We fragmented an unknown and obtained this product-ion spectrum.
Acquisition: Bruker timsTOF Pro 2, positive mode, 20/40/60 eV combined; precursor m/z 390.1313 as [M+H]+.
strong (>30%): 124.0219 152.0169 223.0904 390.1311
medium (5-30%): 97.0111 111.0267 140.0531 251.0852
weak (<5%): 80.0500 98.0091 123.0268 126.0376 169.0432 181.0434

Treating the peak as [M+H]+ leaves a neutral of 390.1313 - 1.0073 = 389.1240 Da.
124 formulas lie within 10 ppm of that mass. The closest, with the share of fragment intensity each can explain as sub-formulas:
C13H20ClF4N5O2 -0.4 ppm, 100%
C16H24FN3O3S2 -0.7 ppm, 100%
C12H21F2N3O9 -1.4 ppm, 100%
C19H23N3O2S2 +2.2 ppm, 100%
C11H19N9O5S +2.7 ppm, 100%
The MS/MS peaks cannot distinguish C19H23N3O2S2 from C12H21F2N3O9. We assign C19H23N3O2S2 (+2.2 ppm error, RDBE 10).
My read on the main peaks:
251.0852 C12H15N2O2S+, loss of C7H9NS
223.0904 C11H15N2OS+, loss of C8H9NOS
181.0434 C8H9N2OS+, loss of C11H15NOS
152.0169 C7H6NOS+, loss of C12H18N2OS
140.0531 C7H10NS+, loss of C12H14N2O2S
124.0219 C6H6NS+, loss of C13H18N2O2S
111.0267 C6H7S+, loss of C13H17N3O2S
97.0111 C5H5S+, loss of C14H19N3O2S
Fragment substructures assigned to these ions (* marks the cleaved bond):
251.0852 *C(=O)C(CCC)NC(=O)c1scnc1C1CC1
223.0904 *C(CCC)NC(=O)c1scnc1C1CC1
152.0169 *C(=O)c1scnc1C1CC1
140.0531 *N1CCc2sccc2C1
What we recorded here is 4-cyclopropyl-N-(1-oxo-1-{4H,5H,6H,7H-thieno[3,2-c]pyridin-5-yl}pentan-2-yl)-1,3-thiazole-5-carboxamide, with formula C19H23N3O2S2 and SMILES CCCC(NC(=O)c1scnc1C1CC1)C(=O)N1CCc2sccc2C1.
